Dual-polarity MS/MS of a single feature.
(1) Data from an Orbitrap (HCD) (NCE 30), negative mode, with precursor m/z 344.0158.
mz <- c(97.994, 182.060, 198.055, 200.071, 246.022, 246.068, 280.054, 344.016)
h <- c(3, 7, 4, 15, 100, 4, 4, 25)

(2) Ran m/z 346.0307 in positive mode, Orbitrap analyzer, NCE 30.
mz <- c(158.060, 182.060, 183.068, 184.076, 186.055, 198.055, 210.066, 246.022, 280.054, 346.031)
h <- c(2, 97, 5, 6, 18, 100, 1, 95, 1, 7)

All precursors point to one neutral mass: 345.0231 from 344.0158 as [M-H]-; 345.0234 from 346.0307 as [M+H]+.
{"formula": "C15H11N3O3S2", "fragments": "from the [M-H]- precursor, 246.022 C12H8NO3S-; 182.060 C12H8NO-; 97.994 C3H2N2S-", "name": "1-methyl-2-oxo-N-(1,3-thiazol-2-yl)-1,2-dihydrobenzo[cd]indole-6-sulfonamide", "smiles": "CN1C(=O)c2cccc3c(S(=O)(=O)Nc4nccs4)ccc1c23"}
